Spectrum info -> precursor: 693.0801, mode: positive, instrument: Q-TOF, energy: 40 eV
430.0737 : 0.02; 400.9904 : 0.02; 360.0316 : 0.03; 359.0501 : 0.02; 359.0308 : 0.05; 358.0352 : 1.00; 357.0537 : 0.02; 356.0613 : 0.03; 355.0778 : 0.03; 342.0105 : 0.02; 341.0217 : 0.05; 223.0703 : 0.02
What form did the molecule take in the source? [2M+Na]+. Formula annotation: C15H13NO6S.
